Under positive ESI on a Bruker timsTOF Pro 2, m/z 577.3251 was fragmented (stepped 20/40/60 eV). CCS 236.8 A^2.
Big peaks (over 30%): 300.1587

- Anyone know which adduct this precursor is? [2M+Na]+
- How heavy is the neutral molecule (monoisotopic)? 277.1678
- What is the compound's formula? C16H23NO3
- The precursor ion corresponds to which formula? C32H46N2NaO6+
